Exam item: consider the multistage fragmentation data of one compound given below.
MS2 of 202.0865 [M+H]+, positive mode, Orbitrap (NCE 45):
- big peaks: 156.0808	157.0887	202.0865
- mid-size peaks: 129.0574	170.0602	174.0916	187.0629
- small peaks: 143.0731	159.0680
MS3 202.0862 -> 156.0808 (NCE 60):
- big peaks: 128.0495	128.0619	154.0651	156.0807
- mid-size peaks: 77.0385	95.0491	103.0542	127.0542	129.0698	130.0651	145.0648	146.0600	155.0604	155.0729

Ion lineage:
C12H12NO2+ -(CH2O2)-> C11H10N+
Q: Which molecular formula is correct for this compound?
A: C12H11NO2
Q: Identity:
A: 2-(quinolin-3-yl)propanoic acid
Q: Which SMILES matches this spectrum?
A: c1ccc2cc(C(C)C(=O)O)cnc2c1
